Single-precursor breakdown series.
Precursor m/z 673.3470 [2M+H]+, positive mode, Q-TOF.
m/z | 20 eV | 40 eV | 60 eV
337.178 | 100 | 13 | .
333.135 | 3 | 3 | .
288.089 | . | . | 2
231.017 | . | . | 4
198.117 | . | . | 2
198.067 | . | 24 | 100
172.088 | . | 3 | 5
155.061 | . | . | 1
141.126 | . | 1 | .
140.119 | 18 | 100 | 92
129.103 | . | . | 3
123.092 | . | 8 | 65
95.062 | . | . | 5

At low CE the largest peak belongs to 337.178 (C18H21N6O+); by high CE, 198.067 (C11H8N3O+) is largest.
FORMULA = C18H20N6O
SMILES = Cc1cc(CC(C)NC(=O)Nc2ccc(-c3ccccc3)nn2)n[nH]1
NAME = 3-[1-(5-methyl-1H-pyrazol-3-yl)propan-2-yl]-1-(6-phenylpyridazin-3-yl)urea
